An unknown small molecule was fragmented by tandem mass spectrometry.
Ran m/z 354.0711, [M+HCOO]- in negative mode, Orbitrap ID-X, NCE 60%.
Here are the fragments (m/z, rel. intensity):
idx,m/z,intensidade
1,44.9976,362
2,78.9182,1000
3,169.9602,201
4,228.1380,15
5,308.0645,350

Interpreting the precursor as [M+HCOO]- gives M = 354.0711 - 44.9982, i.e. 309.0729 Da.
Elemental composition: C15H20BrNO, +0.2 ppm, RDBE 6.
Going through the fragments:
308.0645 C15H19BrNO-, loss of formic acid from the adduct (CH2O2)
78.9182 Br-, loss of C16H21NO3; bromide
Note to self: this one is O=C(CCC1CCCCC1)Nc1cccc(Br)c1, C15H20BrNO.
